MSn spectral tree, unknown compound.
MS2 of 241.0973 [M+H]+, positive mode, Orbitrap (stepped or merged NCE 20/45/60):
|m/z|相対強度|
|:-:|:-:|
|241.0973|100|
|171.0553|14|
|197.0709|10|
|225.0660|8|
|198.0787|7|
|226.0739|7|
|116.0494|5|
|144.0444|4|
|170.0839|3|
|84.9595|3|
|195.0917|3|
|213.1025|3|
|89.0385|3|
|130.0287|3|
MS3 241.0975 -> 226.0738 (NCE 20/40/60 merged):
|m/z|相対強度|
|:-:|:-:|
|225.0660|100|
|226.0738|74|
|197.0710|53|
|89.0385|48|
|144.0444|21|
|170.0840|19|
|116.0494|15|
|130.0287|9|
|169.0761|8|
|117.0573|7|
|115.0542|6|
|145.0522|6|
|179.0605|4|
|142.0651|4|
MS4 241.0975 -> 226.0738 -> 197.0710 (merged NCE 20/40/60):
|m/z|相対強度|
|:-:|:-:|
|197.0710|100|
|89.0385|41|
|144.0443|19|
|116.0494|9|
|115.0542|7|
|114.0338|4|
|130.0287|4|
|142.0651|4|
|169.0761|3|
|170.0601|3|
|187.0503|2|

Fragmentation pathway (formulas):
C14H13N2O2+ -(CH3)-> C13H10N2O2+ -(CHO)-> C12H9N2O+
FORMULA: C14H12N2O2
SMILES: CC(C)c1nc2c([nH]1)C(=O)C(=O)c1ccccc1-2
